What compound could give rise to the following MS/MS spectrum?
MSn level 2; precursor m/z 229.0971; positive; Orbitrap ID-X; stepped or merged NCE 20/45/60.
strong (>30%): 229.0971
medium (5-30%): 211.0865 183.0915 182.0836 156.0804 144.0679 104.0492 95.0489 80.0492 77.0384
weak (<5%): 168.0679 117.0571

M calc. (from [M+H]+): 229.0971 - 1.0073 = 228.0898 Da
Within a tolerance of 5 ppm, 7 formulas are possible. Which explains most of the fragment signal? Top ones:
C13H12N2O2 -0.2 ppm, 100%
C5H14ClFN6O -1.5 ppm, 42%
C6H12N8S -3.2 ppm, 18%
C8H13ClN6 +3.5 ppm, 34%
Flag: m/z 183.0915 has no C5H14ClFN6O-derived formula; C13H12N2O2 gives C12H11N2+.
The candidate C13H12N2O2 wins on explained fragment intensity; error -0.2 ppm, RDBE 9.
Peak-by-peak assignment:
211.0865 C13H11N2O+, loss of water (H2O)
183.0915 C12H11N2+, loss of formic acid (or H2O + CO) (CH2O2)
182.0836 C12H10N2+, loss of CH3O2
168.0679 C11H8N2+, loss of C2H5O2
156.0804 C11H10N+, loss of C2H3NO2
144.0679 C9H8N2+, loss of C4H5O2
77.0384 C6H5+, loss of C7H8N2O2; phenyl
Fragmentation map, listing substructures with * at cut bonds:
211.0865 *C(=O)C1CC1c1cnn(-c2ccccc2)c1
183.0915 *C1CC1c1cnn(-c2ccccc2)c1
182.0836 *C1CC1c1cnn(-c2ccccc2)c1
168.0679 *CC(*)c1cnn(-c2ccccc2)c1
What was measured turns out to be O=C(O)C1CC1c1cnn(-c2ccccc2)c1, i.e. C13H12N2O2.
